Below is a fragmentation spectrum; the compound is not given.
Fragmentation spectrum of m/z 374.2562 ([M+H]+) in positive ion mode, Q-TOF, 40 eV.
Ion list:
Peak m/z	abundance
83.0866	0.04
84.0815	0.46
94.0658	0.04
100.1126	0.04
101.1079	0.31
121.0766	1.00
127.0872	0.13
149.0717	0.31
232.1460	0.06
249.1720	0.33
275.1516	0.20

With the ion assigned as [M+H]+, the free molecule has mass 374.2562 - 1.0073 = 373.2489.
My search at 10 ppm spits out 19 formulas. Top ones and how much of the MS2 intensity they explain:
C20H31N5O2 +3.1 ppm, 100%
C15H32ClN9 +5.4 ppm, 100%
C18H30F3N5 +9.6 ppm, 100%
Coverage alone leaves C20H31N5O2 and C15H32ClN9 tied. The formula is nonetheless C20H31N5O2 (+3.1 ppm, RDBE 8).
Going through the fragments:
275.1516 C14H19N4O2+, loss of C6H13N
249.1720 C13H21N4O+, loss of C7H11NO
149.0717 C8H9N2O+, loss of C12H23N3O
127.0872 C6H11N2O+, loss of C14H21N3O
121.0766 C7H9N2+, loss of C13H23N3O2
101.1079 C5H13N2+, loss of C15H19N3O2
84.0815 C5H10N+, loss of C15H22N4O2; tetrahydropyridinium (piperidine type)
Answer: C20H31N5O2, O=C(NC1CCCCC1)NC1CCN(C(=O)C2CCc3[nH]ncc3C2)CC1
Similar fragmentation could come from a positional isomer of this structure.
